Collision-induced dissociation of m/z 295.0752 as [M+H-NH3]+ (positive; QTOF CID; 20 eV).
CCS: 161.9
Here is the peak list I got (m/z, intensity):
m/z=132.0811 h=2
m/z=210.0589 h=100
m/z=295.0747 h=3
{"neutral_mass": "311.0940", "formula": "C13H17N3O4S", "smiles": "S1(=O)(=O)CCN(CCC(=O)NC(N)=O)Cc2ccccc21", "name": "[3-(1,1-dioxo-2,3,4,5-tetrahydro-1lambda6,4-benzothiazepin-4-yl)propanoyl]urea"}
